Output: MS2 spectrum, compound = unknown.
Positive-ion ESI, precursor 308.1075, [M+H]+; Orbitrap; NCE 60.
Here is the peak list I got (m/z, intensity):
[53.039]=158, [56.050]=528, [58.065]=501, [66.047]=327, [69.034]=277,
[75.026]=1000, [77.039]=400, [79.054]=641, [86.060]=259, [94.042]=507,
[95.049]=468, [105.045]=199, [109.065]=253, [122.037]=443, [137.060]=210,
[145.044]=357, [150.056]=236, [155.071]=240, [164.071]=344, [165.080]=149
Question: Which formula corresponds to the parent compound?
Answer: C14H17N3O3S
Question: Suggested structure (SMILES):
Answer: COc1ccc(C=NNC2=NC(=O)C(C)(C)S2)cc1OC
